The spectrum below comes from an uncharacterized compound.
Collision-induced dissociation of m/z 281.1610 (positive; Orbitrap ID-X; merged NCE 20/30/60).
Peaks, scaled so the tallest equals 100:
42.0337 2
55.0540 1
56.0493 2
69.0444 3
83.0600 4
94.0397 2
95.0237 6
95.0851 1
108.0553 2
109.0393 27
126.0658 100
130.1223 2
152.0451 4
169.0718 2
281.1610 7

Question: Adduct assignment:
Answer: [M+H]+
Question: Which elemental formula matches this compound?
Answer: C13H20N4O3
Question: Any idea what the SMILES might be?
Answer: COc1nccc(NC(=O)NC2CCOC(C)(C)C2)n1
